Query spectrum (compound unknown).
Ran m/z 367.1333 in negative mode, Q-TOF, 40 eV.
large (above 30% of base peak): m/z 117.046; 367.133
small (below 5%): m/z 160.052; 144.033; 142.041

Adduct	[M-H]-
Formula	C20H21ClN4O
Smiles	Cc1ccc(Cl)cc1N1CCC(CNC(=O)c2c[nH]c3cccnc23)C1
